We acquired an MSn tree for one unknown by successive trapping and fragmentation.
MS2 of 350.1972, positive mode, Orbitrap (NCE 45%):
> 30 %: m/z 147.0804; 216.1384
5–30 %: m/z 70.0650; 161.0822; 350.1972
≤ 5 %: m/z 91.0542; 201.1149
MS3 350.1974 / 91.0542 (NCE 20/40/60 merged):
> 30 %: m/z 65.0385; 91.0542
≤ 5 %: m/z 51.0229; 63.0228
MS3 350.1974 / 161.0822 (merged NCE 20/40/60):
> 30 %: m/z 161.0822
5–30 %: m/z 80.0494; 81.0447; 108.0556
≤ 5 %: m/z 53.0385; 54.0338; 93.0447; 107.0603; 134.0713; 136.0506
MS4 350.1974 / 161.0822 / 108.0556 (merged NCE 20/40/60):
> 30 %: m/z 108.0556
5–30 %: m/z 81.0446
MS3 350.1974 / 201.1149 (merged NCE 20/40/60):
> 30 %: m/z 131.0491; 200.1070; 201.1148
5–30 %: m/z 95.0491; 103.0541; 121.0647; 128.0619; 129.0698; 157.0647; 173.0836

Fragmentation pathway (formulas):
C20H24N5O+, minus C12H15NO gives C8H9N4+, minus C3H3N gives C5H6N3+
C20H24N5O+, minus C7H9N4 gives C13H15NO+
Precursor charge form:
[M+H]+
Neutral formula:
C20H23N5O
What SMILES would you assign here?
CC(C)c1ccc(C(=O)N2CCN(c3cccc4nncn34)CC2)cc1
